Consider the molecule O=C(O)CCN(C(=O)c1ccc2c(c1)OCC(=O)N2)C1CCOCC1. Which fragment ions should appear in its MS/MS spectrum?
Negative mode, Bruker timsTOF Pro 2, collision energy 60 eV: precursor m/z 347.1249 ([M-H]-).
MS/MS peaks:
106.0298 100
120.0455 5
148.0401 13
CCS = 186.1
